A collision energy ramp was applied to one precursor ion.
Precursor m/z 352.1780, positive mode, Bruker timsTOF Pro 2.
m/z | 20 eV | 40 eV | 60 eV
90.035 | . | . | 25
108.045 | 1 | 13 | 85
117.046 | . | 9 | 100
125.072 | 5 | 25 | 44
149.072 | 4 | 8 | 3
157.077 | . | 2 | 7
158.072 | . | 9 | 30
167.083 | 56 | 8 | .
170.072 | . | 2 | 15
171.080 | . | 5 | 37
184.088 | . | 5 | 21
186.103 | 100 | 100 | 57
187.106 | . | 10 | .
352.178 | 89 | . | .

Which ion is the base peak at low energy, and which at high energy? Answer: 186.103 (C11H12N3+) and 117.046 (C7H5N2+), respectively.
1. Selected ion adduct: [M+H]+
2. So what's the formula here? C19H21N5O2
3. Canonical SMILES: CC(=O)NCc1cc(OC2CCN(c3ccc(C#N)c(C)n3)C2)ccn1
